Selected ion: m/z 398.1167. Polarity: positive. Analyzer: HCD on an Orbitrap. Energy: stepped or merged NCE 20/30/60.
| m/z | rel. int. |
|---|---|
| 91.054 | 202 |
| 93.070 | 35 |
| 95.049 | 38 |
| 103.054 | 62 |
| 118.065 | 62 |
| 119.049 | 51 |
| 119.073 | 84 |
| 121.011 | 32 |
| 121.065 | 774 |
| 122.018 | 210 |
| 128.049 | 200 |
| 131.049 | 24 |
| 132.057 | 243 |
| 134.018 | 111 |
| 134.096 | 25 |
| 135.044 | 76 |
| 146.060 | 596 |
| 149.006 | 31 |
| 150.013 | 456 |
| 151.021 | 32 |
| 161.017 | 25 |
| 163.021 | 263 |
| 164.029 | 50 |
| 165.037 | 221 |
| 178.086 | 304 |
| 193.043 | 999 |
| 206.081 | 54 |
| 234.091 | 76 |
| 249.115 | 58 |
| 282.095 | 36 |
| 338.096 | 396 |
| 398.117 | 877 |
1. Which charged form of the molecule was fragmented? [M+H]+
2. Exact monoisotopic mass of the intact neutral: 397.1096
3. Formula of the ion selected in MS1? C20H20N3O4S+
4. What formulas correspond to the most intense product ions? 338.096 C18H16N3O2S+; 193.043 C9H9N2OS+; 178.086 C10H12NO2+; 146.060 C9H8NO+; 121.065 C8H9O+
5. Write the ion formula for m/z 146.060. C9H8NO+
6. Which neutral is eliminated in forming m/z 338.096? C2H4O2
7. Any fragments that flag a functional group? 91.054 = benzyl/tropylium
8. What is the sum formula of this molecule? C20H19N3O4S
9. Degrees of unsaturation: 13
10. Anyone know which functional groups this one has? ester, amide, methoxy, benzene ring
11. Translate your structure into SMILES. COC(=O)C(Cc1ccccc1)NC(=O)c1snnc1-c1ccc(OC)cc1
